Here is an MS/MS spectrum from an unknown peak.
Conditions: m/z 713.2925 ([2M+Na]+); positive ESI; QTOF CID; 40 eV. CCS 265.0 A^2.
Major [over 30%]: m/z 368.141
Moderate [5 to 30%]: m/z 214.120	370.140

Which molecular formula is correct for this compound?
C18H23N3O2S
Exam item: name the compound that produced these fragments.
1-(2,3-dihydro-1H-inden-1-yl)-1-(3-hydroxypropyl)-3-[(5-methyl-1,3-thiazol-2-yl)methyl]urea
Structure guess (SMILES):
c1ccc2c(c1)CCC2N(CCCO)C(=O)NCc1ncc(C)s1
